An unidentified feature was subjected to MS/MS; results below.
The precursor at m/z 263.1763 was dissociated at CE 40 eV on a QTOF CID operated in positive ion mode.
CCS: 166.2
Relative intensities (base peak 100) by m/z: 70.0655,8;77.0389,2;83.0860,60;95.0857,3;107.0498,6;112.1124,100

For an [M+H]+ ion, the uncharged species has mass 263.1763 - 1.0073 = 262.1690 Da.
The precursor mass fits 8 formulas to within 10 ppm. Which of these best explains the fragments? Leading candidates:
C8H22N8S +0.8 ppm, 99%
C15H22N2O2 +3.4 ppm, 100%
C10H23ClN6 +6.7 ppm, 99%
No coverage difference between C15H22N2O2 and C8H22N8S was observed; formula = C15H22N2O2 (+3.4 ppm, RDBE 6).
The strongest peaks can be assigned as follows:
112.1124 C7H14N+, loss of C8H9NO2
107.0498 C7H7O+, loss of C8H16N2O
83.0860 C6H11+, loss of C9H12N2O2
70.0655 C4H8N+, loss of C11H15NO2
Confirmed: CC1(C)CNCCC1NC(=O)COc1ccccc1 (C15H22N2O2).
